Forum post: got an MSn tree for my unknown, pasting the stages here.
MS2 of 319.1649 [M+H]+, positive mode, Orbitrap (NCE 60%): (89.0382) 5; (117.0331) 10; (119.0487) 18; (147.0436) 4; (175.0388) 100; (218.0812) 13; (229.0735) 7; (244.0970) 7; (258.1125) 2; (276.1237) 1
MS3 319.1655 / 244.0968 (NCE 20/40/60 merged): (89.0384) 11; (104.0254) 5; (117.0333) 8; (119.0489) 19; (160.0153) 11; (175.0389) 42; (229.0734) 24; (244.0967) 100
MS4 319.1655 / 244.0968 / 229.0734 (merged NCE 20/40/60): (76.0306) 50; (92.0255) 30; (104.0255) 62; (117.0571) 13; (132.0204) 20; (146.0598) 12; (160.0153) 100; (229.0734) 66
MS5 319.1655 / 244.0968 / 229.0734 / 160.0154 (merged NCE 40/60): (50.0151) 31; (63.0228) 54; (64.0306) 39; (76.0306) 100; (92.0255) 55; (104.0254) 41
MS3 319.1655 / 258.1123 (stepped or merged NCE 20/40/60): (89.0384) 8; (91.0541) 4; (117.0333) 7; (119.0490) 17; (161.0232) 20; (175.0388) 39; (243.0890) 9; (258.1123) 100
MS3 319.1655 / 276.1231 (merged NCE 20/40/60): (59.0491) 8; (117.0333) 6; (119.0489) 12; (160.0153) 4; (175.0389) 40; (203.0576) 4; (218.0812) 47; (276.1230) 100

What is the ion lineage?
C17H23N2O4+, minus C3H9NO gives C14H14NO3+, minus CH3 gives C13H11NO3+, minus C4H7N gives C9H4O3+
C17H23N2O4+, minus C2H7NO gives C15H16NO3+
C17H23N2O4+, minus C2H5N gives C15H18NO4+
formula	C17H22N2O4
smiles	COc1cccc2cc(C(=O)N3CCN(CC(C)O)CC3)oc12
